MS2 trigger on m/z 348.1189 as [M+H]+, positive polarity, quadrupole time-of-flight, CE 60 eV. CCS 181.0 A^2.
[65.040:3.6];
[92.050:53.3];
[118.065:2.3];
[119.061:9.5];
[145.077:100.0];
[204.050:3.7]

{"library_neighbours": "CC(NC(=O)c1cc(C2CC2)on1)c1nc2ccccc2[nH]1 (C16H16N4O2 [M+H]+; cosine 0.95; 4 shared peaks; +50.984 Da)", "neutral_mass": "347.1106", "formula": "C15H12F3N7", "smiles": "CC(Nc1cc(C(F)(F)F)nc2ncnn12)c1nc2ccccc2[nH]1"}
